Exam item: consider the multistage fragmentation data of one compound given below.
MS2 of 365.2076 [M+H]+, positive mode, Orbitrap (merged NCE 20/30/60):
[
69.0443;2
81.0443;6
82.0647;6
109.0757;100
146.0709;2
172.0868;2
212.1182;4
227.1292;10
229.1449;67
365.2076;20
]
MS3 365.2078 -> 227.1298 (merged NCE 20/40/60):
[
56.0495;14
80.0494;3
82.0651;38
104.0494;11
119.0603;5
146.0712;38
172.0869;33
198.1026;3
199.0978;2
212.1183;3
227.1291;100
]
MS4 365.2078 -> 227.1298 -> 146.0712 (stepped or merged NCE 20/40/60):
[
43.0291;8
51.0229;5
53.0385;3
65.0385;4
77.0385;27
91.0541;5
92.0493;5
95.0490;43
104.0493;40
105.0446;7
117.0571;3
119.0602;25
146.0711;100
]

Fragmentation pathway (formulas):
C20H25N6O+ -(C7H10N2O)-> C13H15N4+ -(C5H7N)-> C8H8N3+
- Best-fit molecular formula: C20H24N6O
- What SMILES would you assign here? CC(C)(C(=O)N1CCC(c2nc(-c3ccccc3)n[nH]2)CC1)c1cnc[nH]1
